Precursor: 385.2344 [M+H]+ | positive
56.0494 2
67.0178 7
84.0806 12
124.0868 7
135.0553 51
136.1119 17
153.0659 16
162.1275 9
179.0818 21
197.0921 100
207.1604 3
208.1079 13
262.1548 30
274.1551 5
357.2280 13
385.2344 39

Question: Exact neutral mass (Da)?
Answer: 384.2274
Question: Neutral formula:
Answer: C20H28N6O2
Question: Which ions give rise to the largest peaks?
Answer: 262.1548 C14H20N3O2+; 208.1079 C10H14N3O2+; 179.0818 C9H11N2O2+; 153.0659 C7H9N2O2+; 135.0553 C7H7N2O+
Question: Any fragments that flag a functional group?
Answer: 84.0806 = tetrahydropyridinium (piperidine type)
Question: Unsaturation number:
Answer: 10
Question: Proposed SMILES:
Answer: [nH]1nc(C(=O)N2CCC(n3nnc4c3CCCC4)CC2)c2c1C(C)OC(C)C2
Question: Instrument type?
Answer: Orbitrap ID-X
Question: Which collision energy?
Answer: merged NCE 15/20/60
